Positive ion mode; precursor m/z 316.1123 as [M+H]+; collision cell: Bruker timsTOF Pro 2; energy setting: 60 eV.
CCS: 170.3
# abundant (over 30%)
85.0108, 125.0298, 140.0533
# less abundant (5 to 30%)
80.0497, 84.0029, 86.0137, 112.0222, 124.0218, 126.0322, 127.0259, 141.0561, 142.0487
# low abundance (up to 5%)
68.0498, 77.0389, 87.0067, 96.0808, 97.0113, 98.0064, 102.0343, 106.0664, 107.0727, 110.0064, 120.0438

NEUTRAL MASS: 315.1041
FORMULA: C16H17N3O2S
RDBE: 10
SMILES: CCc1nc(C(C)NC(=O)COc2ccccc2C#N)cs1
